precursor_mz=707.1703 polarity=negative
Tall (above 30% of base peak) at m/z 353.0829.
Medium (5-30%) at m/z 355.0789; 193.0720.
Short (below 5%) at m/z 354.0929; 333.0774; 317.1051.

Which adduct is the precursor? [2M-H]-
Candidate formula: C15H16ClFN4O3
Instrument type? Bruker timsTOF Pro 2
CE: 20/40/60 eV combined
Collision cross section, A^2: 239.6
